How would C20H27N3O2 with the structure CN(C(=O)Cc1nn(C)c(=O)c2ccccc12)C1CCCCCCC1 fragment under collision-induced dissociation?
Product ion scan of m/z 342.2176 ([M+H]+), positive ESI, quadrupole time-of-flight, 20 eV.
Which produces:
173.0717 88
201.0664 95
232.1087 999
342.2188 263
